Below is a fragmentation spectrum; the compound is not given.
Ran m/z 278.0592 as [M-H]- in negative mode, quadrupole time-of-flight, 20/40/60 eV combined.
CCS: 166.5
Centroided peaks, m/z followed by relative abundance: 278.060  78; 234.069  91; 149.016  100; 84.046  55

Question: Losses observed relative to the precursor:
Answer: CO2 (carbon dioxide) to 234.069
Question: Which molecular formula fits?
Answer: C14H14ClNO3
Question: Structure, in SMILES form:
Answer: O=C(O)C1CC1C(=O)NC1CCc2c(Cl)cccc21
